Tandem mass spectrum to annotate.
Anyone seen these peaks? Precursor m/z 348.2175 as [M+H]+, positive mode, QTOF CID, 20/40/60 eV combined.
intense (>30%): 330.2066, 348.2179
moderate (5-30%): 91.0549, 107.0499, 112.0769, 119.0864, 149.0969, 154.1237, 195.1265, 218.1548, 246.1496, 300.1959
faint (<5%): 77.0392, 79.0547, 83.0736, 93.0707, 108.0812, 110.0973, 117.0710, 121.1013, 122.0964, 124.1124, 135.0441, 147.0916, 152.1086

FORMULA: C20H29NO4
SMILES: CC(C)c1ccc(OCC(=O)N2CCCC2C2COCCC2O)cc1
